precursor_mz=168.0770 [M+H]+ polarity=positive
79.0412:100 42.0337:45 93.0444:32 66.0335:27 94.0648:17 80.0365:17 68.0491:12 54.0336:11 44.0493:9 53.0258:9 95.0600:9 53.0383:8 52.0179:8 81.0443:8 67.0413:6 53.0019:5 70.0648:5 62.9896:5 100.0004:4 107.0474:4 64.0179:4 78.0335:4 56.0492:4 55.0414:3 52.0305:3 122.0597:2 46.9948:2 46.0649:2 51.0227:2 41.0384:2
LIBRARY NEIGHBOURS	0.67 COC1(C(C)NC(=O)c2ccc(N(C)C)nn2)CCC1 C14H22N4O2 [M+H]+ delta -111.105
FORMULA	C7H9N3O2
SMILES	CN(C)c1ccc(C(=O)O)nn1
INSTRUMENT	Orbitrap ID-X
COLLISION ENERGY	60% (normalized)
